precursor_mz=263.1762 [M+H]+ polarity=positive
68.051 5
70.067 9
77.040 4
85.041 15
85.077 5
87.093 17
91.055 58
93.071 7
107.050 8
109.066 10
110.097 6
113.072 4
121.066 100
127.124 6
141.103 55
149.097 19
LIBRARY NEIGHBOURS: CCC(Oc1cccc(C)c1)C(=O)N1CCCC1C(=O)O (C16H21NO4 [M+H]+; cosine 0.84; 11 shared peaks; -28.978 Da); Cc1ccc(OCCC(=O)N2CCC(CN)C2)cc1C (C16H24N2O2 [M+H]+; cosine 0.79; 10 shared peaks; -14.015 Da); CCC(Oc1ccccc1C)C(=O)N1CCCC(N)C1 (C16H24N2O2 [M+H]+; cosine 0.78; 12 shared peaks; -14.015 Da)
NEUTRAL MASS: 262.1681
FORMULA: C15H22N2O2
FRAGMENTS: 149.097 C10H13O+; 141.103 C7H13N2O+; 121.066 C8H9O+; 91.055 C7H7+; 87.093 C4H11N2+
GROUPS: amide; primary amine; benzene ring; pyrrolidine
SMILES: CCC(Oc1cccc(C)c1)C(=O)N1CCC(N)C1
INSTRUMENT: Bruker timsTOF Pro 2
COLLISION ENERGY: 40 eV
CCS: 164.0
